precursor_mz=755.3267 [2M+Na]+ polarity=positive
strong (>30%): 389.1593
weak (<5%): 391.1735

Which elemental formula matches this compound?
C20H22N4O3
What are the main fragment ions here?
389.1593 C20H22N4NaO3+
Instrument:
Bruker timsTOF Pro 2
CE:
stepped 20/40/60 eV
Collision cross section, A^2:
260.3
